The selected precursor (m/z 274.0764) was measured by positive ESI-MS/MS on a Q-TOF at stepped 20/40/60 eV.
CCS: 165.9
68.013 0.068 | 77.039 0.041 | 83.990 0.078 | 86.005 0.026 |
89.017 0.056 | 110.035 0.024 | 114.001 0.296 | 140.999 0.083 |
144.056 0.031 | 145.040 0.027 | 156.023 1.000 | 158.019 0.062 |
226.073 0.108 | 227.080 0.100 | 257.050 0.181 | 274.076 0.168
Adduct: [M+H]+
Neutral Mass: 273.0684
Formula: C12H11N5OS
Fragments: 257.050 C12H9N4OS+; 227.080 C11H9N5O+; 226.073 C11H8N5O+; 77.039 C6H5+
Smiles: CSc1n[nH]c(N)c1-c1nc(-c2ccccc2)no1
